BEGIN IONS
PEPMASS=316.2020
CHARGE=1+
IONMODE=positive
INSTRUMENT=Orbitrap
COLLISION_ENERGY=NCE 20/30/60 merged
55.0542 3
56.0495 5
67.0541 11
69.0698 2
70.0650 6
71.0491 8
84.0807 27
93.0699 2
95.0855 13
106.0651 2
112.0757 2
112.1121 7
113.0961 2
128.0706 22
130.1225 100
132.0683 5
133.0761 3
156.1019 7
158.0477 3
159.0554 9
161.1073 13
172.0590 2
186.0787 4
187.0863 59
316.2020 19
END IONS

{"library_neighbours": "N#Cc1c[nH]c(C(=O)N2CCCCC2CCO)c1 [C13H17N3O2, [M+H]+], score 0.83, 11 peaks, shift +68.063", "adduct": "[M+H]+", "formula": "C18H25N3O2", "smiles": "CCn1cc(NC(=O)N2CCCCC2CCO)c2ccccc21"}
